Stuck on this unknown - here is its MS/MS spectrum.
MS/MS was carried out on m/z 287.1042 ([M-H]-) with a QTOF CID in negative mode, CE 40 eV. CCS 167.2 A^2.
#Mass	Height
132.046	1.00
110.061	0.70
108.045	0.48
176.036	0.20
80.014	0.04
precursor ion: C15H15N2O4-
fragments: 132.046 C8H6NO-, 110.061 C6H8NO-, 108.045 C6H6NO-
formula: C15H16N2O4
groups: carboxylic acid, amide, nitrile, benzene ring
smiles: Cc1ccc(C(=O)O)cc1NC(=O)C1(C#N)CCOCC1
name: 3-(4-cyanooxane-4-amido)-4-methylbenzoic acid
